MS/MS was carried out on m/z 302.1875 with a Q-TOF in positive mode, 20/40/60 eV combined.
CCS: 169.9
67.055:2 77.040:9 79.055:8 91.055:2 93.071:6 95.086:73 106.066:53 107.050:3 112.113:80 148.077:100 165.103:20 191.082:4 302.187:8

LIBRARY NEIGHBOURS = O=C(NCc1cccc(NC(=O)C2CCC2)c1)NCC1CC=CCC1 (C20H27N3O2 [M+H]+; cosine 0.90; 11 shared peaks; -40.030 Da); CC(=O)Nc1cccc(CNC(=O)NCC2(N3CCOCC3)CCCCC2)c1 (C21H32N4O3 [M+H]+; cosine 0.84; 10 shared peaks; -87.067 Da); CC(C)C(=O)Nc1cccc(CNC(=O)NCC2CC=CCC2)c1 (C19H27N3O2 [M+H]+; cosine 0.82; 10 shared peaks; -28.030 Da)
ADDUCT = [M+H]+
NEUTRAL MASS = 301.1790
FORMULA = C17H23N3O2
SMILES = CC(=O)Nc1cccc(CNC(=O)NCC2CC=CCC2)c1
